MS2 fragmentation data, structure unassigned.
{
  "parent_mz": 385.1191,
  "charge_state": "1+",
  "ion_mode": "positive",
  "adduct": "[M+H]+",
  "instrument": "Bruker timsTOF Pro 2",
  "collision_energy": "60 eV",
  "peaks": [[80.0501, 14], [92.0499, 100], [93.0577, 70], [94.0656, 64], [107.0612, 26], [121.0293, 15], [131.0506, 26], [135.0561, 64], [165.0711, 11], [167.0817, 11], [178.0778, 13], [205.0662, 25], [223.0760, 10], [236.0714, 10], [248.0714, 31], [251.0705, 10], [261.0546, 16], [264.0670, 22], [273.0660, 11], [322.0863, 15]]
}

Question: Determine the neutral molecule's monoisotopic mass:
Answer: 384.1110
Question: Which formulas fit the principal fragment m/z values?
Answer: 248.0714 C16H10NO2+; 205.0662 C15H9O+; 135.0561 C7H7N2O+; 131.0506 C9H7O+; 107.0612 C6H7N2+; 94.0656 C6H8N+; 93.0577 C6H7N+; 92.0499 C6H6N+
Question: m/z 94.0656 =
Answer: C6H8N+
Question: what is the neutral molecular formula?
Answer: C23H16N2O4
Question: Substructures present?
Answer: lactam, phenol, benzene ring, pyridine
Question: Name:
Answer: 1-(4-hydroxyphenyl)-2-[(pyridin-3-yl)methyl]-1H,2H,3H,9H-chromeno[2,3-c]pyrrole-3,9-dione
Question: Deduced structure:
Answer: O=C1c2oc3ccccc3c(=O)c2C(c2ccc(O)cc2)N1Cc1cccnc1
